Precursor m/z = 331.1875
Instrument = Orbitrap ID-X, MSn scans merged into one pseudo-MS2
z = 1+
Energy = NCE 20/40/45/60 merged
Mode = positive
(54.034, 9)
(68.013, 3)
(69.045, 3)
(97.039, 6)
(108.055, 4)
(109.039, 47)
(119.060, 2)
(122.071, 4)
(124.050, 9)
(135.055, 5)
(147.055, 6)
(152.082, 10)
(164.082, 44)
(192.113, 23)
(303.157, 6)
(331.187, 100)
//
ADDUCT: [M+H]+
FORMULA: C16H22N6O2
GROUPS: amide; pyrrolidine; pyrazole
NAME: N~5~-[1-(3-ETHOXY-2-PYRAZINYL)TETRAHYDRO-1H-PYRROL-3-YL]-N~5~,1-DIMETHYL-1H-PYRAZOLE-5-CARBOXAMIDE
SMILES: CCOc1nccnc1N1CCC(N(C)C(=O)c2ccnn2C)C1
